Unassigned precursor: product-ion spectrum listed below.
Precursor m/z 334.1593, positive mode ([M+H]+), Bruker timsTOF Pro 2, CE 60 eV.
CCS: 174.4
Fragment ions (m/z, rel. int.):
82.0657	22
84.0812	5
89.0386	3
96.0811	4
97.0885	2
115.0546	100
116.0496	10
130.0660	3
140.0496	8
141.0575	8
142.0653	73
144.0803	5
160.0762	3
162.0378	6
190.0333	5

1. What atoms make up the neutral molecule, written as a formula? C17H23N3O2S
2. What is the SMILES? CNCC1CCCN(S(=O)(=O)c2cccc3cc(C)cnc23)C1
